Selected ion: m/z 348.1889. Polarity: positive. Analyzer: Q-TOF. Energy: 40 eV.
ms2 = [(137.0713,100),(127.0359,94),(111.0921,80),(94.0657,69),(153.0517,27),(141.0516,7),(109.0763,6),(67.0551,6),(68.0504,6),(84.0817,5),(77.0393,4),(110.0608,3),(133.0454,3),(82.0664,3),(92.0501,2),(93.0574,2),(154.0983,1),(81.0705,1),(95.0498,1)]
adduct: [M+H]+
neutral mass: 347.1809
formula: C19H23F2N3O
precursor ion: C19H24F2N3O+
fragments: 153.0517 C9H7F2+, 137.0713 C7H9N2O+, 127.0359 C7H5F2+, 111.0921 C6H11N2+, 94.0657 C6H8N+
diagnostic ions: 84.0817 = tetrahydropyridinium (piperidine type)
smiles: N#CC1CCN(C(=O)NCC2(c3c(F)cccc3F)CCCC2)CC1
